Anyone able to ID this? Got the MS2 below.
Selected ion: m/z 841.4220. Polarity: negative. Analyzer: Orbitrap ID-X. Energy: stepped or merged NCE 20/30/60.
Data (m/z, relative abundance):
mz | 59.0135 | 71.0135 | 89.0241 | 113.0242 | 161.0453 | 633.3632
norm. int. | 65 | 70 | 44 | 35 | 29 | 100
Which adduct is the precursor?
[M+HCOO]-
Empirical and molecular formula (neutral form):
C41H64O15
SMILES:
OC1C(O)C(CO)OC(OC(=O)C23CCC(C)(C=O)CC2C2=CCC4C5(C)CC(O)C(OC6OCC(O)C(O)C6O)C(C)(CO)C5CCC4(C)C2(C)CC3)C1O
